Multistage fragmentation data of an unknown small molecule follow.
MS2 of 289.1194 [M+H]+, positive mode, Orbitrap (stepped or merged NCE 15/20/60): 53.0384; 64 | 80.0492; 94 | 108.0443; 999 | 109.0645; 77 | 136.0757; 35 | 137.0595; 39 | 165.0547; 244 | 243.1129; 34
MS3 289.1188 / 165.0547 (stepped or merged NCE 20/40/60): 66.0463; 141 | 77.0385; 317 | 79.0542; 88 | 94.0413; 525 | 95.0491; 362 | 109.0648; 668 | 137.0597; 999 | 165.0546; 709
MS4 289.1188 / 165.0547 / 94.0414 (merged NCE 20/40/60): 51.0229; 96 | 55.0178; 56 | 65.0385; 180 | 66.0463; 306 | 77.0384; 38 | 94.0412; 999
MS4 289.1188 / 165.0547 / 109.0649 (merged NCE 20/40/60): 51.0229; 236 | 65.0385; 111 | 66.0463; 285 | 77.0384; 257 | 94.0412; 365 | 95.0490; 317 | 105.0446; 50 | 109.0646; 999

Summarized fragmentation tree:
C15H17N2O4+, minus C6H8N2O gives C9H9O3+, minus C3H3O2 gives C6H6O+
C15H17N2O4+, minus C6H8N2O gives C9H9O3+, minus C2O2 gives C7H9O+
Q: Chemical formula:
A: C15H16N2O4
Q: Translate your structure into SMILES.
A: COc1ccc(C(NC(=O)c2c[nH]cc2C)C(=O)O)cc1
